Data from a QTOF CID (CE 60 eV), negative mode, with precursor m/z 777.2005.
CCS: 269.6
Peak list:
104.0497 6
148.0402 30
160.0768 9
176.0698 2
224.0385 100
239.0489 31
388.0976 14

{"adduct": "[2M-H]-", "formula": "C18H19N3O5S", "smiles": "n1ccc(CC(NS(=O)(=O)c2ccc(N3CCCC3=O)cc2)C(=O)O)cc1"}
